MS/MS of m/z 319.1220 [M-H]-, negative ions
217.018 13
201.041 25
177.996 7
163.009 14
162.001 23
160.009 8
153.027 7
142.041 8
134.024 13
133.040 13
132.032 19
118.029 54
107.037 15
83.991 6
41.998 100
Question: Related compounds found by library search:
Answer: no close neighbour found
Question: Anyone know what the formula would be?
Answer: C15H20N4O2S
Question: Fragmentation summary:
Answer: 217.018 C9H5N4OS-, 201.041 C9H5N4O2-, 41.998 CNO-
Question: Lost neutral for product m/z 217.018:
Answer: C6H14O
Question: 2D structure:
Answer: CCCSc1n[nH]c(=O)nc1Nc1ccccc1OC(C)C
Question: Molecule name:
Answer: 5-(2-isopropoxyanilino)-6-(propylsulfanyl)-1,2,4-triazin-3(2H)-one
Question: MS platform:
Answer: Orbitrap ID-X
Question: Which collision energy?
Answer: NCE 60%
